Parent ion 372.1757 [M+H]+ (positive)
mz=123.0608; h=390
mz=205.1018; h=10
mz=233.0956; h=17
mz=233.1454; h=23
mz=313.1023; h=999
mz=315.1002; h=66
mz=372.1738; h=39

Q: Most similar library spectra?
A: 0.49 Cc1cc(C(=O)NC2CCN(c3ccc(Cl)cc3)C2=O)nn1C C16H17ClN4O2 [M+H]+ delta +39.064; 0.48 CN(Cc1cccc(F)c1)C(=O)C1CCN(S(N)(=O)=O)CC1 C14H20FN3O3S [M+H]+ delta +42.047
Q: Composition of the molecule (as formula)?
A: C17H26FN3O3S
Q: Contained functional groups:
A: amide, sulfonamide, benzene ring, piperidine, aryl fluoride
Q: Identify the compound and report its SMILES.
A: CCN(C)S(=O)(=O)N1CCC(C(=O)NCc2ccc(C)c(F)c2)CC1
Q: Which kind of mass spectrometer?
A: Bruker timsTOF Pro 2
Q: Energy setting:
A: 20 eV
Q: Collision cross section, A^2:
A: 184.4
